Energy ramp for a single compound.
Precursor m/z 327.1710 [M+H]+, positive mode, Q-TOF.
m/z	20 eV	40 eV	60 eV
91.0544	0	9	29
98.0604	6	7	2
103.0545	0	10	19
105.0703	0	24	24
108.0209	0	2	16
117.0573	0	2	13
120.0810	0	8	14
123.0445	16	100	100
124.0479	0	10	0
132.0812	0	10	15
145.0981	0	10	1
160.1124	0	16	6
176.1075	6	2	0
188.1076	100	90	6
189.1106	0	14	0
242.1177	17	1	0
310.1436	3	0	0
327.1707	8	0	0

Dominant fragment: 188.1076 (C12H14NO+) at low energy, 123.0445 (C7H7O2+) at high energy.
1. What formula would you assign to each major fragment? 242.1177 C15H16NO2+; 188.1076 C12H14NO+; 160.1124 C11H14N+; 132.0812 C9H10N+; 123.0445 C7H7O2+; 120.0810 C8H10N+; 117.0573 C8H7N+; 108.0209 C6H4O2+
2. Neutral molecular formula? C19H22N2O3
3. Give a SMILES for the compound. CCc1occc1C(=O)NCc1ccc(CN2CCCC2=O)cc1
